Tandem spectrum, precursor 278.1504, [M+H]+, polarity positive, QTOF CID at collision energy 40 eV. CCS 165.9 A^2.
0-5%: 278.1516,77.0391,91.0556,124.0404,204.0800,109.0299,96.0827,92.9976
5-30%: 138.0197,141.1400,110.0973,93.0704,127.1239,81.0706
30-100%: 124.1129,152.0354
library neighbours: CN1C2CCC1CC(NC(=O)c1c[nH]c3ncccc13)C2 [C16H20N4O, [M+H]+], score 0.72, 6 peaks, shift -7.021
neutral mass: 277.1426
formula: C14H19N3O3
fragments: 152.0354 C7H6NO3+; 138.0197 C6H4NO3+; 127.1239 C7H15N2+; 110.0973 C7H12N+; 93.0704 C7H9+; 81.0706 C6H9+
name: rac-N-[(3aR,6aS)-octahydrocyclopenta[c]pyrrol-3a-yl]-4-methoxy-6-oxo-1,6-dihydropyridine-3-carboxamide
smiles: COc1cc(=O)[nH]cc1C(=O)NC12CCCC1CNC2
